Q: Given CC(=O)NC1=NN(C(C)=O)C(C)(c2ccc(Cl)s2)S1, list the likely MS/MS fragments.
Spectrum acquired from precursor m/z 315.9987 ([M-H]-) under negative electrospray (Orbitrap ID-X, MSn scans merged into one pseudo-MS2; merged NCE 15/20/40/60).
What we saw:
mz = { 41.0142,68.0013,83.0245,98.0355,140.0455,315.9973 };
RelativeIntensity = { 28,5,100,4,69,8 };
label = ["CHN2-","C2N2O-","C3H3N2O-","C3H4N3O-","","C11H11ClN3O2S2-"]
